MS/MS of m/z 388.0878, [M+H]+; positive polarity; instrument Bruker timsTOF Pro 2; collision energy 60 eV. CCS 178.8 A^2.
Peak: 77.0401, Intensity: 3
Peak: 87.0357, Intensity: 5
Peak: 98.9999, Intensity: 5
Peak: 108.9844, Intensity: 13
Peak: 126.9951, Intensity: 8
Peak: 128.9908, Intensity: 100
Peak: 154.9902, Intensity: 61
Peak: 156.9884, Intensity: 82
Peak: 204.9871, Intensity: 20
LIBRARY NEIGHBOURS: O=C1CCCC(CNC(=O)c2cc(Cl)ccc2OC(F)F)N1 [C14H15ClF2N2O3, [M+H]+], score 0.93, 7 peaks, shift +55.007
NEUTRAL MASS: 387.0797
FORMULA: C16H16ClF2N3O4
FRAGMENTS: 204.9871 C8H4ClF2O2+, 108.9844 C6H2Cl+
SMILES: FC(F)Oc1ccc(Cl)cc1C(=O)N1CC(OC)CC1c1nc(C)no1
